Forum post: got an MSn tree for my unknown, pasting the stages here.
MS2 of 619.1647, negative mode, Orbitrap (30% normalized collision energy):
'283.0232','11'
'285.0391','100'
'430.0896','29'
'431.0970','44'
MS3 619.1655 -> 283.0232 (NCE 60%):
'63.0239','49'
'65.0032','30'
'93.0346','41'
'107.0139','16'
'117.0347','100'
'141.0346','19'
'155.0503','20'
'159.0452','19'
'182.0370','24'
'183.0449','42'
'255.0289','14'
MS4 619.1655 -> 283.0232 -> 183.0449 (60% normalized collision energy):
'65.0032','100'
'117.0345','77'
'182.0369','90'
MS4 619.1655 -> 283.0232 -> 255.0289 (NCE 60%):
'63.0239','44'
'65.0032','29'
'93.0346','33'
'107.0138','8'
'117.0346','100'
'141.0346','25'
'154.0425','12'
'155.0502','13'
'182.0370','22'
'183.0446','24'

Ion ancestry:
C29H31O15- -(C14H24O9)-> C15H7O6- -(CO)-> C14H7O5-
- Ion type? [M-H]-
- Formula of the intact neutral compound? C29H32O15
- Assign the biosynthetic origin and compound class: Shikimates and Phenylpropanoids / Flavonoids / Flavonols
- Report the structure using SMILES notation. CC(=O)OC1C(C)OC(Oc2c(-c3ccc(O)cc3)oc3cc(OC4OC(C)C(O)C(O)C4O)cc(O)c3c2=O)C(O)C1O
